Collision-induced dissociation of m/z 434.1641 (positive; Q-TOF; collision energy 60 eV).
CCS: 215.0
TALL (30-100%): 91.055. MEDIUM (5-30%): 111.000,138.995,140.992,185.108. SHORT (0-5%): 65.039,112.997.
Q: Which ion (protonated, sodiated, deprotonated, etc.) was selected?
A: [M+H]+
Q: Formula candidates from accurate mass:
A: C25H24ClN3O2 (+2.6 ppm), C12H25F2N7O6S (+3.0 ppm), C28H20FN3O (-5.1 ppm), C13H29Cl2N7O5 (-9.0 ppm); 174 CHNOPSFCl formulas within 10 ppm
Q: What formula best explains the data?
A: C25H24ClN3O2
Q: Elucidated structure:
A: O=C(c1ccc(Cl)cc1)N1CCC(C(=O)N(Cc2ccccc2)c2ccncc2)CC1
